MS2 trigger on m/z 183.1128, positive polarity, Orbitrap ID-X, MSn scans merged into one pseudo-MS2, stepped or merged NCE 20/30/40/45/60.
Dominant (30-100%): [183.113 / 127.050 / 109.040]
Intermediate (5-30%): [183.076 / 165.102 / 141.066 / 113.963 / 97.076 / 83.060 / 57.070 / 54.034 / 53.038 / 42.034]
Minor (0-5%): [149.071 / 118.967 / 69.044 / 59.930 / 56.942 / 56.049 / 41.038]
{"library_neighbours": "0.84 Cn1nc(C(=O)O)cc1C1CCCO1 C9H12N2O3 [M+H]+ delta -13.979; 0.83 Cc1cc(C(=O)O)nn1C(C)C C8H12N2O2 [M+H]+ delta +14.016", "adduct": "[M+H]+", "candidate_formulas": "C9H14N2O2 (0.0 ppm), C4H15ClN6 (+4.7 ppm)", "formula": "C9H14N2O2", "diagnostic_ions": "57.070 = butyl cation", "smiles": "CCC(C)n1nc(C(=O)O)cc1C"}
